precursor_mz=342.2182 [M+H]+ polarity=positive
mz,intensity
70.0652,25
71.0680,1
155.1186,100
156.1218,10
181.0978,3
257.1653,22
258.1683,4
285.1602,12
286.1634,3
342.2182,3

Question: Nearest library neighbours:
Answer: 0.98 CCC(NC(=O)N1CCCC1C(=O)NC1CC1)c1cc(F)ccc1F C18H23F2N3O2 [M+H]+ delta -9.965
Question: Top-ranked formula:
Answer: C20H27N3O2
Question: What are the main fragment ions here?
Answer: 285.1602 C17H21N2O2+, 257.1653 C16H21N2O+, 155.1186 C8H15N2O+, 70.0652 C4H8N+
Question: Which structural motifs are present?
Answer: amide, urea, benzene ring, pyrrolidine
Question: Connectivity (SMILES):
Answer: O=C(NC1CC1)C1CCCN1C(=O)NCCC1Cc2ccccc2C1
Question: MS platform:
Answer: Bruker timsTOF Pro 2
Question: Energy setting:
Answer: 20 eV
Question: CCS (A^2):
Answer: 186.0
